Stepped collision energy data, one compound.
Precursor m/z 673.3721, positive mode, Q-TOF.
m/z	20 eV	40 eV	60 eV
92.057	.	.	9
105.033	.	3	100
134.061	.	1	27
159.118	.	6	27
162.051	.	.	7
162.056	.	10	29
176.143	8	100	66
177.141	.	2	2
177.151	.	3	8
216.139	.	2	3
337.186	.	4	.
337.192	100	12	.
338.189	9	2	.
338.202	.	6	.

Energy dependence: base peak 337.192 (C21H25N2O2+) at low CE -> 105.033 (C7H5O+) at high CE.
ADDUCT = [2M+H]+
FRAGMENTS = 337.192 C21H25N2O2+; 176.143 C12H18N+; 162.056 C9H8NO2+; 159.118 C12H15+; 134.061 C8H8NO+; 105.033 C7H5O+
FORMULA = C21H24N2O2
SMILES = C(NC(=O)c1ccccc1)C(=O)NC1CCC(c2ccccc2)CC1
